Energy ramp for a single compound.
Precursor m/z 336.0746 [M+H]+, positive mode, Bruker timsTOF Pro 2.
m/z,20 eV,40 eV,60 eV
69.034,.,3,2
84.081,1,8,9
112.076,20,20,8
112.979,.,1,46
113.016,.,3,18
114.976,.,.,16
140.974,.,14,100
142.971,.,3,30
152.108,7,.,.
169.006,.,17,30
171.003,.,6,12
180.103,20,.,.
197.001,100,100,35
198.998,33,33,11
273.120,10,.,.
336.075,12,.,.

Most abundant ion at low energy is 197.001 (C9H6ClO3+); at high energy it is 140.974 (C6H2ClO2+).
- Which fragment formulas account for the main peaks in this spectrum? 197.001 C9H6ClO3+, 169.006 C8H6ClO2+, 140.974 C6H2ClO2+, 113.016 C6H6Cl+, 112.979 C5H2ClO+
- Proposed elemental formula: C15H14ClN3O4
- Name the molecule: 3-[1-(8-chloro-2,3-dihydro-1,4-benzodioxine-6-carbonyl)pyrrolidin-2-yl]-1,2,4-oxadiazole
- In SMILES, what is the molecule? C(=O)(c1cc(Cl)c2c(c1)OCCO2)N1CCCC1c1ncon1
